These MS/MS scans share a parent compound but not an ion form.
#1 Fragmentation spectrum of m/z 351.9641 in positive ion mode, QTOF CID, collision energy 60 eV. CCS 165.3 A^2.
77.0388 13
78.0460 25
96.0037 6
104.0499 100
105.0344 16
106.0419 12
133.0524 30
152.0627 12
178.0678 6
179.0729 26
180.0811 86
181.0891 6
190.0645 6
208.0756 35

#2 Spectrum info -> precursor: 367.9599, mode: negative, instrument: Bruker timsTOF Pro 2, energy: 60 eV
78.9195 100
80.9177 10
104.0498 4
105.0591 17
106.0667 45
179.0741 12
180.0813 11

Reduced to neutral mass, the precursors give 368.9674 from 351.9641 as [M+H-H2O]+; 368.9672 from 367.9599 as [M-H]-.
formula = C14H12BrNO4S
fragments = from the [M+H-H2O]+ precursor, 133.0524 C8H7NO+, 105.0344 C7H5O+, 104.0499 C7H6N+, 78.0460 C6H6+, 77.0388 C6H5+
smiles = Cc1ccc(NS(=O)(=O)c2ccccc2Br)c(C(=O)O)c1
